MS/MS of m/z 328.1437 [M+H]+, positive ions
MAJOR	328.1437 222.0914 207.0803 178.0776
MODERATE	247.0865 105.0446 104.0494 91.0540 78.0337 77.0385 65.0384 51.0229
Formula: C21H17N3O
Precursor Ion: C21H18N3O+
Smiles: c1ccc(C2=NN3C(C2)c2ccccc2OC3c2cccnc2)cc1
Name: 2-phenyl-5-(3-pyridinyl)-1,10b-dihydropyrazolo[1,5-c][1,3]benzoxazine
Instrument: Orbitrap ID-X, MSn scans merged into one pseudo-MS2
Collision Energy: stepped or merged NCE 20/40/45/60
